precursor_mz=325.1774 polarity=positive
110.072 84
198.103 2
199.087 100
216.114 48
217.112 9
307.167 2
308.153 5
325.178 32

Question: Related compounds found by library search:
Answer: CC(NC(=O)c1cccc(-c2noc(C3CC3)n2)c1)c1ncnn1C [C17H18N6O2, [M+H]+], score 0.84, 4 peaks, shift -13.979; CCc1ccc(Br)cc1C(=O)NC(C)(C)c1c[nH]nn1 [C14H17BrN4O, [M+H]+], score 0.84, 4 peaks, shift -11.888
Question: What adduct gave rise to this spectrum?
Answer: [M+H]+
Question: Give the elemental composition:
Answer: C17H20N6O
Question: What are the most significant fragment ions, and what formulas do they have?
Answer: 216.114 C12H14N3O+; 199.087 C12H11N2O+; 110.072 C5H8N3+
Question: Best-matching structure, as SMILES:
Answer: Cc1ccc(-n2nc(C(=O)NC(C)c3ncn(C)n3)cc2C)cc1
Question: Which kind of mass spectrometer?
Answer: Bruker timsTOF Pro 2
Question: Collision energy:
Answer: 20 eV
Question: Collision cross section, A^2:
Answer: 186.1
